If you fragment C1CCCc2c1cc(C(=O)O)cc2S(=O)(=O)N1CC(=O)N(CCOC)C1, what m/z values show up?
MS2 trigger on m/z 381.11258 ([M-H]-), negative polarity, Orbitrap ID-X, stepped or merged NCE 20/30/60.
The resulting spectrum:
| 63.96198 | 22 | = O2S-
| 111.05591 | 26 | = C5H7N2O-
| 143.08201 | 999 | = C6H11N2O2-
| 175.07579 | 40 | = C11H11O2-
| 195.04781 | 128 | = C10H11O2S-
| 207.04380 | 770 | = C6H11N2O4S-
| 239.03764 | 316 | = C11H11O4S-
| 381.11228 | 447 | = C17H21N2O6S-
